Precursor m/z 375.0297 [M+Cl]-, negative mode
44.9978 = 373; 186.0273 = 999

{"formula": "C14H11F3N4OS", "rdbe": "10", "groups": "amide; pyridine; thiophene; trifluoromethyl", "smiles": "O=C(Cc1ccsc1)NCc1nnc2cc(C(F)(F)F)ccn12", "instrument": "Orbitrap ID-X", "collision_energy": "NCE 60"}
